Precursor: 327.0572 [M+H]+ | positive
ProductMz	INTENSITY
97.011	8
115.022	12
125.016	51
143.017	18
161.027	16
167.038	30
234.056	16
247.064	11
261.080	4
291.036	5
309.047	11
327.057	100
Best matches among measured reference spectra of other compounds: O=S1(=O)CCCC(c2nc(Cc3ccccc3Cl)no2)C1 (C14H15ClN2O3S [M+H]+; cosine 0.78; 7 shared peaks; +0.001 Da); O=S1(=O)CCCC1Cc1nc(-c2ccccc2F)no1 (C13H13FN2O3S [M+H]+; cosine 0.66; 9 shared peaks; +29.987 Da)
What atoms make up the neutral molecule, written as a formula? C14H15ClN2O3S
Structure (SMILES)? O=S1(=O)CCCC1Cc1nc(Cc2ccccc2Cl)no1
MS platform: Bruker timsTOF Pro 2
Which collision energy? 20 eV
CCS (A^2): 166.3
